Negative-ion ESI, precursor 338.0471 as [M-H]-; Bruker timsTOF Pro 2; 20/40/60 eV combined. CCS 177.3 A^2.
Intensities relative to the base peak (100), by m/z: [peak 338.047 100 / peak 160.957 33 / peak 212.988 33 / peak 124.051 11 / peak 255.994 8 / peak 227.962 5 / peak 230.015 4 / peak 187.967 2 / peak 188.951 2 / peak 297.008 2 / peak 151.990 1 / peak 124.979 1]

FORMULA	C15H15Cl2N3O2
RDBE	9
GROUPS	amide; benzene ring; imidazole; aryl chloride
SMILES	O=C(Cn1ccnc1)NC1CCCOc2c1ccc(Cl)c2Cl
